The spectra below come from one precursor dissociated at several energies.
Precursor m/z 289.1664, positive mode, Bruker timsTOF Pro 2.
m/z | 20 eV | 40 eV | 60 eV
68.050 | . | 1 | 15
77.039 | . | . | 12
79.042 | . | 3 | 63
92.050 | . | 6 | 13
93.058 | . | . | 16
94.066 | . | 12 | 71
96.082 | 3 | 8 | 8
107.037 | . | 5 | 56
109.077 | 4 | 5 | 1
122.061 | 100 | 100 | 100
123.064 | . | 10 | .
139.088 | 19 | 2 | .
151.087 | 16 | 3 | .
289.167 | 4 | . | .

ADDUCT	[M+H]+
FRAGMENTS	151.087 C8H11N2O+; 139.088 C7H11N2O+; 122.061 C7H8NO+; 94.066 C6H8N+; 93.058 C6H7N+; 92.050 C6H6N+; 79.042 C5H5N+; 77.039 C6H5+
FORMULA	C15H20N4O2
SMILES	C(C)c1[nH]ccc1C(=O)NC(C)(c1noc(C)n1)C1CC1
NAME	N-[1-cyclopropyl-1-(5-methyl-1,2,4-oxadiazol-3-yl)ethyl]-2-ethyl-1H-pyrrole-3-carboxamide
